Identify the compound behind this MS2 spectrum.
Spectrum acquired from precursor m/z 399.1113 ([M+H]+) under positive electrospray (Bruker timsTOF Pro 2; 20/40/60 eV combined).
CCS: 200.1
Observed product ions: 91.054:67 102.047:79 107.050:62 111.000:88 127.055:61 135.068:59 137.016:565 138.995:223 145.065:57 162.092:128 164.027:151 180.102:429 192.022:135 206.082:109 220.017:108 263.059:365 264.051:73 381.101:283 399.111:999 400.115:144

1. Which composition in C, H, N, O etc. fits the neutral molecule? C21H19ClN2O4
2. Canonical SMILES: O=C(Cc1coc(-c2ccc(Cl)cc2)n1)N1CCOC(c2cccc(O)c2)C1
